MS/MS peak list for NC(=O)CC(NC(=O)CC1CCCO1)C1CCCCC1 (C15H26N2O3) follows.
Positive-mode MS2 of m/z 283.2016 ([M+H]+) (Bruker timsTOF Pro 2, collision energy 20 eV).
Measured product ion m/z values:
x = [112.1121, 130.0867, 137.0963, 154.1231, 224.1653, 266.1757];
abundance = [12, 19, 37, 11, 98, 100];
ann = ["C7H14N+", "C6H12NO2+", "C9H13O+", "C9H16NO+", "C13H22NO2+", "C15H24NO3+"]
